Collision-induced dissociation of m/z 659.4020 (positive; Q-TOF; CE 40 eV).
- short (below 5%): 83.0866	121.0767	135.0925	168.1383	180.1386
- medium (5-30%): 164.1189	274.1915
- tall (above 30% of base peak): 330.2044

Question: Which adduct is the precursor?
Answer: [2M+H]+
Question: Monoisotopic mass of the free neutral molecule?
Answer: 329.1964
Question: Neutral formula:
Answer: C16H23N7O
Question: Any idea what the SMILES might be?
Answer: O=C(CC1CCCC1)N1CCCN(c2ccc3nnnn3n2)CC1
